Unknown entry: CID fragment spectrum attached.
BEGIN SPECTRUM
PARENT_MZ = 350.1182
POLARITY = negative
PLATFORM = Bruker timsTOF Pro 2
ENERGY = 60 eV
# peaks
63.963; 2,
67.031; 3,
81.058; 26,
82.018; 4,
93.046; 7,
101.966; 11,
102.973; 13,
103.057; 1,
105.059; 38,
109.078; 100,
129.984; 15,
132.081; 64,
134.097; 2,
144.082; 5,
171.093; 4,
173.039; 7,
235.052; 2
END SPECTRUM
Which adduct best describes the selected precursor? [M-H]-. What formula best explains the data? C16H21N3O4S. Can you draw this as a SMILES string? c1ccc(N(C)S(=O)(=O)c2cnn(C(C)C)c2)cc1CCC(=O)O.
